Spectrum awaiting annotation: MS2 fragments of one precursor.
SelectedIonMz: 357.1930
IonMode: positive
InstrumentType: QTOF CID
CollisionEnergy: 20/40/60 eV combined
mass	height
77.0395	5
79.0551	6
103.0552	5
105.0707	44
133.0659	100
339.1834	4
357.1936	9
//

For [M+H]+ the neutral molecule weighs 357.1930 - 1.0073 = 356.1857.
Mass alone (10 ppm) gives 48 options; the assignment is C19H24N4O3, error +2.5 ppm, RDBE 10.
My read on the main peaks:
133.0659 C9H9O+, loss of C10H16N4O2
105.0707 C8H9+, loss of C11H16N4O3
103.0552 C8H7+, loss of C11H18N4O3
79.0551 C6H7+, loss of C13H18N4O3
77.0395 C6H5+, loss of C13H20N4O3; phenyl
Observed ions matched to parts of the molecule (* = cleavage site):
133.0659 *C(=O)c1cc(C)ccc1C
105.0707 *c1cc(C)ccc1C
103.0552 *c1cc(C)ccc1C
On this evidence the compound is 2,5-dimethyl-N-{1-[(3-methyl-1,2,4-oxadiazol-5-yl)methyl]-2-oxoazepan-3-yl}benzamide (C19H24N4O3), SMILES Cc1ccc(C)c(C(=O)NC2CCCCN(Cc3nc(C)no3)C2=O)c1.
